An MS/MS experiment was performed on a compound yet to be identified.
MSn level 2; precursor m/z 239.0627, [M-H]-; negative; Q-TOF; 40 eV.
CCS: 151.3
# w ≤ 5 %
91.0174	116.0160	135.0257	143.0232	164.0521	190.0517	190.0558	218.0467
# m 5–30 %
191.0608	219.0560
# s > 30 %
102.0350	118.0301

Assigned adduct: [M-H]-. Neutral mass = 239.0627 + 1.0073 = 240.0700 Da.
Considering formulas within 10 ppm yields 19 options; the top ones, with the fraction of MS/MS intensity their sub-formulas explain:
C14H9FN2O +0.4 ppm, 100%
C11H10F2N2O2 -4.4 ppm, 99%
C7H6F2N8 +6.8 ppm, 99%
In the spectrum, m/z 116.0160 is attributed to C7H2NO- from C14H9FN2O, which C7H6F2N8 cannot reproduce.
Most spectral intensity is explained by C14H9FN2O; it sits at +0.4 ppm with RDBE 11.
Candidate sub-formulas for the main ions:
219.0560 C14H7N2O-, loss of hydrogen fluoride (FH)
191.0608 C13H7N2-, loss of CHFO
118.0301 C7H4NO-, loss of C7H4FN
116.0160 C7H2NO-, loss of C7H6FN
102.0350 C7H4N-, loss of C7H4FNO
These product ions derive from N#Cc1cccc(C(=O)Nc2ccccc2F)c1, molecular formula C14H9FN2O.
